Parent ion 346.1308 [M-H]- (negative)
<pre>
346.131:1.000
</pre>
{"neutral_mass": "347.1382", "formula": "C19H17N5O2", "instrument": "Orbitrap ID-X", "collision_energy": "NCE 20%"}
